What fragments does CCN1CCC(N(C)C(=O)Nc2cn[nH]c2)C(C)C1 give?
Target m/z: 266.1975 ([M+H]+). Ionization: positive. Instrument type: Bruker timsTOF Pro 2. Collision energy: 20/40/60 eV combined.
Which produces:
69.0700 [0.08] "C5H9+"; 82.0650 [0.03] "C5H8N+"; 84.0806 [0.02] "C5H10N+"; 96.0807 [0.02] "C6H10N+"
97.0882 [0.03] "C6H11N+"; 98.0961 [0.04] "C6H12N+"; 126.1282 [1.00] "C8H16N+"; 157.1706 [0.65] "C9H21N2+"
266.1970 [0.09] "C13H24N5O+"
